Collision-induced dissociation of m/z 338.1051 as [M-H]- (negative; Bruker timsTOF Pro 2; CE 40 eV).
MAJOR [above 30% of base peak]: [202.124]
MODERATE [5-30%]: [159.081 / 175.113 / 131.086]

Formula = C16H21NO5S
Fragments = 202.124 C13H16NO-, 175.113 C12H15O-, 159.081 C11H11O-
Groups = carboxylic acid; amide; sulfone; benzene ring
Smiles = Cc1cc(C)cc(CCC(=O)N2CCS(=O)(=O)CC2C(=O)O)c1
